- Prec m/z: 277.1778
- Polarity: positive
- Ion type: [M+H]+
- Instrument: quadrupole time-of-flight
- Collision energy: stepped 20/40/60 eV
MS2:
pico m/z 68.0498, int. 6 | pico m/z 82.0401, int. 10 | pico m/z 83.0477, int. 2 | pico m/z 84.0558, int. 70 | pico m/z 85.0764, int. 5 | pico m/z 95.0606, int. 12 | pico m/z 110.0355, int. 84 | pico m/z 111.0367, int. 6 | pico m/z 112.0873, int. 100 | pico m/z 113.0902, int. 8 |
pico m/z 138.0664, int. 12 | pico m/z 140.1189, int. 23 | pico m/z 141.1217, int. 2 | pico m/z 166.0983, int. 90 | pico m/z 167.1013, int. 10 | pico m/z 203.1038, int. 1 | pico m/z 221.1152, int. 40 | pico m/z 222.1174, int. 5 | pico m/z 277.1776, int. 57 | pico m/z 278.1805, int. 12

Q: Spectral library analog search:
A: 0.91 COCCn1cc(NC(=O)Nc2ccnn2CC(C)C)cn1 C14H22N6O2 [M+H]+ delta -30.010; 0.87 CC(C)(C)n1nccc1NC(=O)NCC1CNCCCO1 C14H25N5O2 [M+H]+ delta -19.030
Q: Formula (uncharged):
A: C13H20N6O
Q: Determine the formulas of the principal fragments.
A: 221.1152 C9H13N6O+; 166.0983 C8H12N3O+; 112.0873 C5H10N3+; 110.0355 C4H4N3O+; 84.0558 C3H6N3+
Q: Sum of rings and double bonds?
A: 7
Q: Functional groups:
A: urea; pyrazole
Q: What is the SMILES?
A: CCn1cc(NC(=O)Nc2ccnn2CC(C)C)cn1
